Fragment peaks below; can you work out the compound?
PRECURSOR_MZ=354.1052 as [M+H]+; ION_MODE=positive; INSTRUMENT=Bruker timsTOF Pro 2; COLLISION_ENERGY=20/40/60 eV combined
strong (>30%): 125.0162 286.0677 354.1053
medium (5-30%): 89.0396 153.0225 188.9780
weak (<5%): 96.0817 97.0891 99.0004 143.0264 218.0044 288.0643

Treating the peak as [M+H]+ leaves a neutral of 354.1052 - 1.0073 = 353.0979 Da.
Accurate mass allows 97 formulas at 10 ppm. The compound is C16H20ClN3O2S (+4.1 ppm, 8 rings plus double bonds).
Sub-formulas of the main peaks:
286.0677 C13H17ClNO2S+, loss of C3H4N2
188.9780 C7H6ClO2S+, loss of C9H15N3
89.0396 C7H5+, loss of C9H16ClN3O2S
Each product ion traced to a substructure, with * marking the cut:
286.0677 *CC1CCN(S(=O)(=O)c2ccc(C)c(Cl)c2)CC1
188.9780 *S(=O)(=O)c1ccc(C)c(Cl)c1
89.0396 *c1ccc(C)c(*)c1
Everything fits 1-(3-chloro-4-methylbenzenesulfonyl)-4-[(1H-pyrazol-1-yl)methyl]piperidine, C16H20ClN3O2S, SMILES Cc1ccc(S(=O)(=O)N2CCC(Cn3cccn3)CC2)cc1Cl.
